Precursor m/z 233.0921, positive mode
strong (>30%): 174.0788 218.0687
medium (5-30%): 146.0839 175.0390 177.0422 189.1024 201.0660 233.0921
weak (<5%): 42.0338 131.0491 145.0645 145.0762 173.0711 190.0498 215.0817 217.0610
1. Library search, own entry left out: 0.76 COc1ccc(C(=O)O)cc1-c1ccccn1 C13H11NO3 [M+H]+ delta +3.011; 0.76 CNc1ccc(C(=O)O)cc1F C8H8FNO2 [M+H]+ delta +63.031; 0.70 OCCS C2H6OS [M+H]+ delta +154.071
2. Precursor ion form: [M+H]+
3. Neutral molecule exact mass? 232.0848
4. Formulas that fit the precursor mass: C12H12N2O3 (+0.1 ppm), C10H14F2N2S (+1.1 ppm), C8H16F3O2P (+3.5 ppm); 8 CHNOPSFCl formulas within 5 ppm
5. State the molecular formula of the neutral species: C12H12N2O3
6. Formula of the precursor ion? C12H13N2O3+
7. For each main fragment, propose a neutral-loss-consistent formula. 218.0687 C11H10N2O3+; 201.0660 C11H9N2O2+; 189.1024 C11H13N2O+; 174.0788 C10H10N2O+; 146.0839 C9H10N2+
8. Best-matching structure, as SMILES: COc1ccc(C(=O)O)cc1-c1ccn(C)n1
9. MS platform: Orbitrap ID-X
10. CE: 45% (normalized)
